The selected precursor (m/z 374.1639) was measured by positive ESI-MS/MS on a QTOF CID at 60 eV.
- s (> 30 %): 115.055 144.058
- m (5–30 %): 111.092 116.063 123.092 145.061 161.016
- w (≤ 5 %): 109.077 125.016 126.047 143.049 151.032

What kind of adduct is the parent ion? [M+H]+. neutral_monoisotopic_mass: 373.1557. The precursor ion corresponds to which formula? C20H25ClN3O2+. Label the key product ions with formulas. 116.063 C9H8+; 115.055 C9H7+; 111.092 C6H11N2+. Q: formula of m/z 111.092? C6H11N2+. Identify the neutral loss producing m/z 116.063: C11H17ClN3O2. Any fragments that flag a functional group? 125.016 = chlorobenzyl. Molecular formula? C20H24ClN3O2. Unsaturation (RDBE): 10. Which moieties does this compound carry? amide, benzene ring, pyrazole, aryl chloride. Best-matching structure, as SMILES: Cc1nn(C)c(C)c1C1OCCC1NC(=O)C1CC1c1ccc(Cl)cc1.
